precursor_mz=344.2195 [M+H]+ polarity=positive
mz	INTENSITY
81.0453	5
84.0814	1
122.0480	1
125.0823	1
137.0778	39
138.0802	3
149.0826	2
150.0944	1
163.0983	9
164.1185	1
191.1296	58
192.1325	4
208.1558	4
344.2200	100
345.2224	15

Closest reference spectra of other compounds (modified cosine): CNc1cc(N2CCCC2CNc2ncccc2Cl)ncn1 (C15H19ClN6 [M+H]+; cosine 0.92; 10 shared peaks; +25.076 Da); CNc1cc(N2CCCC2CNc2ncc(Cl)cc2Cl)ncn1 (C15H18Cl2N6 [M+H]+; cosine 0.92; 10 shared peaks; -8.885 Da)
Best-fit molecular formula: C17H25N7O
Ion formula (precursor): C17H26N7O+
Which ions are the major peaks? 208.1558 C10H18N5+, 191.1296 C10H15N4+, 163.0983 C8H11N4+, 81.0453 C4H5N2+
Top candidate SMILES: CNc1cc(N2CCCC2CNC(=O)c2cc(C(C)C)[nH]n2)ncn1
Instrument: Bruker timsTOF Pro 2
Energy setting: 20/40/60 eV combined
CCS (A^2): 189.8
